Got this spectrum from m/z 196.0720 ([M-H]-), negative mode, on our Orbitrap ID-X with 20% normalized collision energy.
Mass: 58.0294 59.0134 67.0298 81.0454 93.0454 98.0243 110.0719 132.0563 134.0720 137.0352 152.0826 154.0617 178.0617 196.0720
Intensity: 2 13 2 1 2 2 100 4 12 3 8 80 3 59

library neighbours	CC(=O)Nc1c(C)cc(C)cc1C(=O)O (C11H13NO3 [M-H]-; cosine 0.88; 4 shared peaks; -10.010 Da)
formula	C8H11N3O3
precursor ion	C8H10N3O3-
fragments	154.0617 C6H8N3O2-, 152.0826 C7H10N3O-, 134.0720 C7H8N3-, 110.0719 C5H8N3-, 59.0134 C2H3O2-
np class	Amino acids and Peptides > Small peptides
smiles	CC(=O)NC(Cc1cnc[nH]1)C(=O)O
name	N-Acetyl-L-histidine
